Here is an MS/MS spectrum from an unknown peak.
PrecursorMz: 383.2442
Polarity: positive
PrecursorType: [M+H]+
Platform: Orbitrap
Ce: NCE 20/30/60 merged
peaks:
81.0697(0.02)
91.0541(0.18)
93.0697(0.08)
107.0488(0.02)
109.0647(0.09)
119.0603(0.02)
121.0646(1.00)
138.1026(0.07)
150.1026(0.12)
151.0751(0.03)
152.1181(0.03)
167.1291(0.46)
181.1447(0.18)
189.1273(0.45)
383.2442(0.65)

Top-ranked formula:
C22H30N4O2
What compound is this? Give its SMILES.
COc1ccccc1C1(C(=O)NCc2nnc3n2CCCCC3)CCCCC1
